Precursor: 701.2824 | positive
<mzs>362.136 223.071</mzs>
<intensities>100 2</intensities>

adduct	[2M+Na]+
neutral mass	339.1471
formula	C20H21NO4
instrument	Bruker timsTOF Pro 2
collision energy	40 eV
ccs	251.9
